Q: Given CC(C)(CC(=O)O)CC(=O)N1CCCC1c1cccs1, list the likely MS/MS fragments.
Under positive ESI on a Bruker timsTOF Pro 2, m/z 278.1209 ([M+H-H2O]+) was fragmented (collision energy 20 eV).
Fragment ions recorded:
97.0108 7
103.0550 2
114.0914 3
137.0422 100
142.0866 25
154.0862 2
166.1227 3
168.1026 2
194.1182 9
250.1270 6
278.1214 44
